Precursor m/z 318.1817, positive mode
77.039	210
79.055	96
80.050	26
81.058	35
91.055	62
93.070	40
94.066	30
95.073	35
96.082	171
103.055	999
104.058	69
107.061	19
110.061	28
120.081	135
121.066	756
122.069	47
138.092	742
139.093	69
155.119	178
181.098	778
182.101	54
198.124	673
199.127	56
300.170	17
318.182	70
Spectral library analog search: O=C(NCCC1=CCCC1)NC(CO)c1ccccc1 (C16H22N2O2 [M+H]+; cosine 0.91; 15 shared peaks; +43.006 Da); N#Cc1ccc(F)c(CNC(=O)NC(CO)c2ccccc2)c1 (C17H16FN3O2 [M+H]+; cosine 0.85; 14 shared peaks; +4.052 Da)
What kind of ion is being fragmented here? [M+H]+
Formula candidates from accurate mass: C17H23N3O3 (+1.5 ppm), C11H24N7O2P (+4.8 ppm), C11H25F2N3O5 (-5.7 ppm); 23 CHNOPSFCl formulas within 10 ppm
What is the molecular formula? C17H23N3O3
Give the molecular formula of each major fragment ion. 181.098 C9H13N2O2+; 121.066 C8H9O+; 103.055 C8H7+
List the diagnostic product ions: 91.055 = benzyl/tropylium; 77.039 = phenyl
Ring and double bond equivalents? 8
Groups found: alcohol, urea, benzene ring
SMILES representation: Cc1noc(C)c1C(C)CNC(=O)NC(CO)c1ccccc1
Which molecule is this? 3-[2-(3,5-dimethyl-1,2-oxazol-4-yl)propyl]-1-(2-hydroxy-1-phenylethyl)urea
Which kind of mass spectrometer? Bruker timsTOF Pro 2
Energy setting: 20/40/60 eV combined
CCS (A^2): 168.8
